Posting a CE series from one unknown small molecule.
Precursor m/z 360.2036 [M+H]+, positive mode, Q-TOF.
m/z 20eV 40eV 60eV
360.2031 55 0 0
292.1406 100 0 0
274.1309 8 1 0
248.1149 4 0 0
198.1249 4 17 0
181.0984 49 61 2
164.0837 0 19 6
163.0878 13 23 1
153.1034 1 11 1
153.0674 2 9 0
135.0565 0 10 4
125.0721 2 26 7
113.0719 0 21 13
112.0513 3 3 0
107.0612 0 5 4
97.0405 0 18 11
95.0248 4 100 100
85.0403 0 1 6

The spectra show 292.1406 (C13H18N5O3+) as the strongest signal at low energy, with 95.0248 (C4H3N2O+) taking its place at high energy.
{"formula": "C18H25N5O3", "smiles": "CCn1cc(OC2COCC2NC(=O)c2ccnn2CC2CCC2)cn1", "name": "1-(cyclobutylmethyl)-N-[(3S,4S)-4-[(1-ethyl-1H-pyrazol-4-yl)oxy]oxolan-3-yl]-1H-pyrazole-5-carboxamide"}
